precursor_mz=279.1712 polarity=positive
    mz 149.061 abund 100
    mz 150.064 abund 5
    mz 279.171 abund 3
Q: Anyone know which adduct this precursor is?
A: [M+H]+
Q: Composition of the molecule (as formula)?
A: C15H22N2O3
Q: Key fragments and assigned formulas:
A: 149.061 C9H9O2+
Q: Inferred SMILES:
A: CN1CCOC(CNCc2ccc3c(c2)OCCO3)C1
Q: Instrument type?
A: Bruker timsTOF Pro 2
Q: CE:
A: 20 eV
Q: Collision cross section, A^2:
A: 164.9
